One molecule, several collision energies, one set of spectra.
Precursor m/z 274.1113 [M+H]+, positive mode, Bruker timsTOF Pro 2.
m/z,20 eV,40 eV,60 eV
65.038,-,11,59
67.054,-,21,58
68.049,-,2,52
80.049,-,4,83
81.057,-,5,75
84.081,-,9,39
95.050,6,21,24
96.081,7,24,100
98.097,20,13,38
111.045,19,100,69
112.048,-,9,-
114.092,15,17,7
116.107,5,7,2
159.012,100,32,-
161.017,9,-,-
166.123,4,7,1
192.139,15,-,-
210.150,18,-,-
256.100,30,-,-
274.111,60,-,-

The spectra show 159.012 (C6H7O3S+) as the strongest signal at low energy, with 96.081 (C6H10N+) taking its place at high energy.
1. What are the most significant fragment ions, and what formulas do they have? 256.100 C12H18NO3S+, 159.012 C6H7O3S+, 114.092 C6H12NO+, 98.097 C6H12N+, 96.081 C6H10N+, 95.050 C6H7O+, 84.081 C5H10N+, 81.057 C5H7N+
2. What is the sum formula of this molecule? C12H19NO4S
3. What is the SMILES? Cc1cc(S(=O)(=O)N2CC(C)C(CO)C2)c(C)o1
